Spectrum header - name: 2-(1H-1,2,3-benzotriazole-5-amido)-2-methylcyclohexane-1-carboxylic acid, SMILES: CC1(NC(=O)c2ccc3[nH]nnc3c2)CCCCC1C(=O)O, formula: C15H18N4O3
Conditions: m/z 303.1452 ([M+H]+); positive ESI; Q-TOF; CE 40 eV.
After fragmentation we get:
over 30% | 163.0621 146.0354 123.0811 118.0293 95.0860 92.0501
5 to 30% | 161.0345 135.0559 120.0561 90.0341 81.0694 67.0545
up to 5% | 178.0593 164.0460 133.0398 108.0434 107.0598 97.1012 93.0708 65.0390
Collision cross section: 172.3
